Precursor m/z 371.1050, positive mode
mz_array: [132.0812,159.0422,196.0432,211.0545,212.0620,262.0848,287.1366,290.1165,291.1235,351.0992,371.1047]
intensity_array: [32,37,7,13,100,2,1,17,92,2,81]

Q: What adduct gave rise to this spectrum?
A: [M+H]+
Q: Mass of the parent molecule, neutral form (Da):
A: 370.0963
Q: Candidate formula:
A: C17H17F3N2O2S
Q: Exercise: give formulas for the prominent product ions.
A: 291.1235 C17H16F3N+; 159.0422 C8H6F3+; 132.0812 C9H10N+
Q: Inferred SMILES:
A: NS(=O)(=O)c1ccc2c(c1)N(Cc1ccc(C(F)(F)F)cc1)CCC2
Q: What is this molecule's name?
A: 1-{[4-(trifluoromethyl)phenyl]methyl}-1,2,3,4-tetrahydroquinoline-7-sulfonamide
Q: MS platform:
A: Bruker timsTOF Pro 2
Q: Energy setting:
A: 20 eV
Q: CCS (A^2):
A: 183.3
